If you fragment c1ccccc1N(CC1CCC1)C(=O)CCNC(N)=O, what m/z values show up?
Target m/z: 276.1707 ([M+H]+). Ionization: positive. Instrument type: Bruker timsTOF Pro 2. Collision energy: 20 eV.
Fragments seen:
LARGE	162.129 [C11H16N+],233.166 [C14H21N2O+],259.145 [C15H19N2O2+]
MEDIUM	94.066 [C6H8N+],115.051 [C4H7N2O2+],191.083 [C10H11N2O2+],216.139 [C14H18NO+]
SMALL	130.066 [C9H8N+],148.077 [C9H10NO+],204.140 [C13H18NO+]
CCS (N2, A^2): 168.3
